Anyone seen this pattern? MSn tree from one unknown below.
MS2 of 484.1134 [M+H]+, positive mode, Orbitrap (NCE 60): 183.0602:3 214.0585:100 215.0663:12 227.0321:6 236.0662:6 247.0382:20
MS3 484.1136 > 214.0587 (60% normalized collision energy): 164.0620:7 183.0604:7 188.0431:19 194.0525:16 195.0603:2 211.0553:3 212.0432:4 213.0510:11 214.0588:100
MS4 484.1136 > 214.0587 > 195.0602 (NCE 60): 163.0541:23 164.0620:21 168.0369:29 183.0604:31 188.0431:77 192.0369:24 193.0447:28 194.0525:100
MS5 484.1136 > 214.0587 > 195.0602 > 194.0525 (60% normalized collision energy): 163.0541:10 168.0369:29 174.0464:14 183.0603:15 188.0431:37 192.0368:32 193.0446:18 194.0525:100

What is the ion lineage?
C24H20F2N3O4S+ -(C10H12N3O4S)-> C14H8F2+ -(F)-> C14H8F+ -(H)-> C14H7F+
Formula	C24H19F2N3O4S
Smiles	O=C1c2c(O)c(=O)ccn2N(C2c3ccccc3SCc3c2ccc(F)c3F)C2COCCN12
Name	Baloxavir
